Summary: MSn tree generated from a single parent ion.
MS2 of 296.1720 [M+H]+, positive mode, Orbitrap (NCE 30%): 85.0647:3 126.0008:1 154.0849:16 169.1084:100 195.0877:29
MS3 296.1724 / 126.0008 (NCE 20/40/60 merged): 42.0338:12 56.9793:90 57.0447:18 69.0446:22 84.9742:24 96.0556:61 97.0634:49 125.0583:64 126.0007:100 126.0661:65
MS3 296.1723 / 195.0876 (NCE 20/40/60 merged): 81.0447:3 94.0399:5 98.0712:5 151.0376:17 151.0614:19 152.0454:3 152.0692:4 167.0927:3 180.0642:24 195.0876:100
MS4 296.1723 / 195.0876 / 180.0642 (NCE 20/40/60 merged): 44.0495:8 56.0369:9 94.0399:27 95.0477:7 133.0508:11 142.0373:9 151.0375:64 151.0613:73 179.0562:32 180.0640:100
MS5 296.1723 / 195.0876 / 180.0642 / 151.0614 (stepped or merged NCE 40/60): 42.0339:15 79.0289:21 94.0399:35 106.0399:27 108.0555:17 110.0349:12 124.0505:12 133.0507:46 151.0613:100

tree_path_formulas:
C13H22N5O3+, minus C5H11NO gives C8H11N4O2+, minus CH3 gives C7H8N4O2+, minus CHO gives C6H7N4O+
formula: C13H21N5O3
smiles: COc1ncnc(N(C)C)c1NC(=O)NC1(C)CCOC1
